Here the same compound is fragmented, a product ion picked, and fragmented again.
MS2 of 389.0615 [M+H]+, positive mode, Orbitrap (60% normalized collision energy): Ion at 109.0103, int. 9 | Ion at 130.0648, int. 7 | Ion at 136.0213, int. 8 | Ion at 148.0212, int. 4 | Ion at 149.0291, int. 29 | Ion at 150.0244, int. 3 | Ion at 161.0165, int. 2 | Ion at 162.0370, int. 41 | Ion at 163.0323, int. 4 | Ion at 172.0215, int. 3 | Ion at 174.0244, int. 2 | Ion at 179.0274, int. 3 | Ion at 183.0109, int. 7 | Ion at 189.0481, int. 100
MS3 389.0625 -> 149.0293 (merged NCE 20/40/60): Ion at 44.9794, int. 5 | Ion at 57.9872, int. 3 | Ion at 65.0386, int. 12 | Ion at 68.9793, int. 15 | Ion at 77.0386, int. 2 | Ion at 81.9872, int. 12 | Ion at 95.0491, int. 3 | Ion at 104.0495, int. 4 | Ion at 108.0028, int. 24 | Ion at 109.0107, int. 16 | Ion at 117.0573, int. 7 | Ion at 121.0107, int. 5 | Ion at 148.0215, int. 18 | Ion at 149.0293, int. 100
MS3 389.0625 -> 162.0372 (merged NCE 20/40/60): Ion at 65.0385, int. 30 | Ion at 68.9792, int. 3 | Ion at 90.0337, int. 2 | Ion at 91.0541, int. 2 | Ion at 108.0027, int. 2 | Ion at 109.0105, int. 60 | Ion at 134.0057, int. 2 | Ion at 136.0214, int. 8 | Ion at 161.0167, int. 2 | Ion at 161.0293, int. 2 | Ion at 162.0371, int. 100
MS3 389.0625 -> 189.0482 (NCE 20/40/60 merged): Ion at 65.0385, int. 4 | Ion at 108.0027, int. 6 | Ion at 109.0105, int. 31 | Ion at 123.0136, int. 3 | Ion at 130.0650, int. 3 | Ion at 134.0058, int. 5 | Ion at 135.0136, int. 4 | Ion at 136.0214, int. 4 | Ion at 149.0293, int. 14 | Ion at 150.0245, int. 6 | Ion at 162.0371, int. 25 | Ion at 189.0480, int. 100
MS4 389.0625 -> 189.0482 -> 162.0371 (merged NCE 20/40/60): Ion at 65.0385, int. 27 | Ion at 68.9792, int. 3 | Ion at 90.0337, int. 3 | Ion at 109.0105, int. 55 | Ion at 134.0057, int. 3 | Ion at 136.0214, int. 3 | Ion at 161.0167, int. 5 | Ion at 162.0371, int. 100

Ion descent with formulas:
C18H17N2O4S2+ -(C9H9NO4S)-> C9H8NS+
C18H17N2O4S2+ -(C8H8O4S)-> C10H9N2S+ -(CHN)-> C9H8NS+
- What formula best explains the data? C18H16N2O4S2
- Structure, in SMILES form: CS(=O)(=O)c1cccc(C(=O)OC2CN(c3nc4ccccc4s3)C2)c1
